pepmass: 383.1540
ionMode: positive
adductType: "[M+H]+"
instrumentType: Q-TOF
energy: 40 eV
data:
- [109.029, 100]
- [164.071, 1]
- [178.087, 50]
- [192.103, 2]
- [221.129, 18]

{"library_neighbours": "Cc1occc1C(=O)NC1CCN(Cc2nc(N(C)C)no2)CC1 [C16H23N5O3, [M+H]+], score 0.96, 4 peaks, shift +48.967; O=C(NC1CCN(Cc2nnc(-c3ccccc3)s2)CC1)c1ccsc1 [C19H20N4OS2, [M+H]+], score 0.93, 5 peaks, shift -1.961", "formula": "C20H22N4O2S", "smiles": "Cc1occc1C(=O)NC1CCN(Cc2nnc(-c3ccccc3)s2)CC1"}
